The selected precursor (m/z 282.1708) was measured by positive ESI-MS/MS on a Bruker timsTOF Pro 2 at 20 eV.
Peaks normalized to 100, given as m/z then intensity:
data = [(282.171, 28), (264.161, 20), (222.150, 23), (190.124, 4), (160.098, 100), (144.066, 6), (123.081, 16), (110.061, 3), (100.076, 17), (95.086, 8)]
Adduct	[M+H]+
Formula	C15H23NO4
Fragments	264.161 C15H22NO3+, 222.150 C13H20NO2+, 190.124 C12H16NO+, 160.098 C7H14NO3+, 144.066 C6H10NO3+, 123.081 C8H11O+, 100.076 C5H10NO+, 95.086 C7H11+
Neutral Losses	H2O (water) to 264.161, C2H4O2 (acetic acid) to 222.150
Smiles	COC1CC(CC(=O)O)N(C(=O)CC2=CCCCC2)C1
